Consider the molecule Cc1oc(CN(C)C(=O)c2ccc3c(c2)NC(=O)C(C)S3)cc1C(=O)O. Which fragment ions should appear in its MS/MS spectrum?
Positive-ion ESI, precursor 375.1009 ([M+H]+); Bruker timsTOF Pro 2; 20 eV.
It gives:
{121.029, 4},{139.039, 100},{192.048, 4},{206.028, 63},{237.070, 18}
CCS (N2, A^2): 193.1
